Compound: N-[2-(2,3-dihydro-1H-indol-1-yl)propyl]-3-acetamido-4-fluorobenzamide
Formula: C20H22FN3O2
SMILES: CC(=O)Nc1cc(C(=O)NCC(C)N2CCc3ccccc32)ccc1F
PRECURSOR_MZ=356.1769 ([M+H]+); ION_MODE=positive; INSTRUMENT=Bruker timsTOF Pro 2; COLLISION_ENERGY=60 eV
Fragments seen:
mz,intensity
83.0302,7
90.0344,14
110.0406,100
111.0247,4
112.0562,2
124.0566,5
132.0450,4
138.0355,50
139.0199,4
152.0512,16
160.0415,6
180.0462,58
Collision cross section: 190.0
